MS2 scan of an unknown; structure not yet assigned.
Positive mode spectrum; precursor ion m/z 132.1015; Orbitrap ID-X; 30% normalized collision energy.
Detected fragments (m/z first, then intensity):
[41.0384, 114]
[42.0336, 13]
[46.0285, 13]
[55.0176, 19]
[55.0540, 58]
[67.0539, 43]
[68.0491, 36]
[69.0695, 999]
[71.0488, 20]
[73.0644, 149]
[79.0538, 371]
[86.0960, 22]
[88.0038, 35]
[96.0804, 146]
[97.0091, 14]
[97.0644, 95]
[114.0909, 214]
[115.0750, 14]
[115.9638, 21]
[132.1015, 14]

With [M+H]+ as the ion type, we get M = 132.1015 - 1.0073 = 131.0942.
There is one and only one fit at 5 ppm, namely C6H13NO2 (error -3.1 ppm, RDBE 1).
Product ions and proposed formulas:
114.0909 C6H12NO+, loss of water (H2O)
96.0804 C6H10N+, loss of two waters (H4O2)
79.0538 C6H7+, loss of H7NO2
73.0644 C4H9O+, loss of C2H5NO
69.0695 C5H9+, loss of CH5NO2
Annotated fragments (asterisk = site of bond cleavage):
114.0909 *C(=O)CCCCCN
73.0644 *CCCC(*)=O
69.0695 *CCCCC*
Record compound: 6-aminohexanoic acid [C6H13NO2] NCCCCCC(=O)O
Which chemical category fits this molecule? Fatty Acyls / Fatty acids and conjugates
Which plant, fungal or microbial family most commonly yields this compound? Brassicaceae
